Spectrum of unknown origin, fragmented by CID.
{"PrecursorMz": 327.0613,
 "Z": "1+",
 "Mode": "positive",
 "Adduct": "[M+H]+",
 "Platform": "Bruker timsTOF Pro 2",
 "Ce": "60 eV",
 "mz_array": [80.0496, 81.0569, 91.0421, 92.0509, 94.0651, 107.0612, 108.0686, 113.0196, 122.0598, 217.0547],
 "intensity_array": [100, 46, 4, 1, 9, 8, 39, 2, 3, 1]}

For [M+H]+ the neutral molecule weighs 327.0613 - 1.0073 = 326.0540.
Elemental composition C14H12F2N2O3S (+1.1 ppm, RDBE 9), picked from 102 formulas within 10 ppm.
Explained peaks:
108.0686 C6H8N2+, loss of C8H5F2O3S
94.0651 C6H8N+, loss of C8H5F2NO3S
91.0421 C6H5N+, loss of C8H8F2NO3S
Substructures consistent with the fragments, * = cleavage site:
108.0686 *Nc1cccc(N*)c1
Matched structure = N-[3-(3,4-difluorobenzenesulfonamido)phenyl]acetamide, C14H12F2N2O3S, CC(=O)Nc1cccc(NS(=O)(=O)c2ccc(F)c(F)c2)c1
